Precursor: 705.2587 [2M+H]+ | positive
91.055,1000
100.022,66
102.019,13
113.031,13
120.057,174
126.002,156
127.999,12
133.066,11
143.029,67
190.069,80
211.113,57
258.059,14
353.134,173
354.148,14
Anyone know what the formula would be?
C20H20N2O2S
Annotated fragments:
211.113 C15H15O+, 143.029 C5H7N2OS+, 126.002 C5H4NOS+, 100.022 C4H6NS+, 91.055 C7H7+
Indicative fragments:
91.055 = benzyl/tropylium
Structure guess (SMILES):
Cc1ncsc1C(=O)NCCc1ccc(OCc2ccccc2)cc1
Which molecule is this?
N-{2-[4-(benzyloxy)phenyl]ethyl}-4-methyl-1,3-thiazole-5-carboxamide
Instrument:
Bruker timsTOF Pro 2
Energy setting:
60 eV
Collision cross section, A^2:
253.5
